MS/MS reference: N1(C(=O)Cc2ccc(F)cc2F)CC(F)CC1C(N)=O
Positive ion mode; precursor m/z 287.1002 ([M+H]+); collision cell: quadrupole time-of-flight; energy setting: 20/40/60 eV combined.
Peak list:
Large (over 30%): 88.056 [C4H7FN+]; 127.035 [C7H5F2+]. Medium (5 to 30%): 68.050 [C4H6N+]; 101.020; 242.077 [C12H11F3NO+]. Small (up to 5%): 270.073 [C13H11F3NO2+].
